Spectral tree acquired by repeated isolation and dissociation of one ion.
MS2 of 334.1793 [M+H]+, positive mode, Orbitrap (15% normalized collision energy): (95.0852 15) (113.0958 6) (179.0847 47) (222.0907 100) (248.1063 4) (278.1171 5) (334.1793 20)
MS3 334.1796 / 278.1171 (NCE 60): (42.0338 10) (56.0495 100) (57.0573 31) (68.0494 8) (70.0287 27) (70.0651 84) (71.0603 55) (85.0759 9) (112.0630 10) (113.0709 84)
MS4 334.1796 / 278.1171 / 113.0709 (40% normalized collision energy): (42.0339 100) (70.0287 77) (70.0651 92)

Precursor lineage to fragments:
C14H28N3O4S+, minus C4H8 gives C10H20N3O4S+, minus C5H11NO3S gives C5H9N2O+
Question: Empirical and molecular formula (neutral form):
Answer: C14H27N3O4S
Question: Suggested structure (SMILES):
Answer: CCS(=O)(=O)N1CCN(C(=O)NC2CCOC(C)(C)C2)CC1
